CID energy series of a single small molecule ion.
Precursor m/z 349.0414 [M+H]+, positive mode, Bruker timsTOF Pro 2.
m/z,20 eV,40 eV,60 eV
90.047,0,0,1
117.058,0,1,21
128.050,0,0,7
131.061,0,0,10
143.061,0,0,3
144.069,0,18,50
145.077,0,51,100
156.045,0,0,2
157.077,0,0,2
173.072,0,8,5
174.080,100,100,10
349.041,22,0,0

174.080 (C10H10N2O+) rules the low-energy spectrum, and 145.077 (C9H9N2+) rules the high-energy one.
1. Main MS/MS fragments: 174.080 C10H10N2O+; 145.077 C9H9N2+; 144.069 C9H8N2+; 117.058 C8H7N+
2. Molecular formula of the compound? C16H13ClN2O3S
3. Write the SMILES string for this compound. COc1ccc(NS(=O)(=O)c2ccc(Cl)cc2)c2ncccc12
